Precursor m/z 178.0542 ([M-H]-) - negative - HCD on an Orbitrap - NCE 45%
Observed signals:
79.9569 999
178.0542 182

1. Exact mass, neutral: 179.0616
2. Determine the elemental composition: C6H13NO3S
3. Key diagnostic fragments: 79.9569 = SO3 radical anion
4. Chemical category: Cyclamates
5. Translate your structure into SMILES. O=S(=O)(O)NC1CCCCC1
6. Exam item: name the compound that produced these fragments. Cyclamic acid
